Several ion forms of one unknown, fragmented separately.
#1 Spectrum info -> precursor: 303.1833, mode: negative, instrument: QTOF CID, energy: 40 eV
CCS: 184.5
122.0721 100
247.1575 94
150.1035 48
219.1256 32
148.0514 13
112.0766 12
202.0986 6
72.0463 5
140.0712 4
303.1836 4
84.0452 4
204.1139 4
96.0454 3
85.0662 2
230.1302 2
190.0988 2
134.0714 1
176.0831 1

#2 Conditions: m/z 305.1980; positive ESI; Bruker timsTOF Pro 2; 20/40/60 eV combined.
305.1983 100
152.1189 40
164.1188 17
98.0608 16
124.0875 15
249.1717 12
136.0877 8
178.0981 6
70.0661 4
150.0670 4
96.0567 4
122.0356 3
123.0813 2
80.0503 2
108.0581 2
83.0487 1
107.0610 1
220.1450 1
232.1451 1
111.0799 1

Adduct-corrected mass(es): 304.1906 from 303.1833 as [M-H]-; 304.1907 from 305.1980 as [M+H]+.
Provide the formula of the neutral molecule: C16H24N4O2
For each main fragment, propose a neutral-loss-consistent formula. from the [M+H]+ precursor, 249.1717 C13H21N4O+, 164.1188 C9H14N3+, 152.1189 C8H14N3+, 124.0875 C6H10N3+, 98.0608 C5H8NO+
State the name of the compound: N-(5-cyclopropyl-1-ethyl-1H-pyrazol-3-yl)-1-propanoylpyrrolidine-3-carboxamide
Identify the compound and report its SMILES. CCC(=O)N1CCC(C(=O)Nc2cc(C3CC3)n(CC)n2)C1
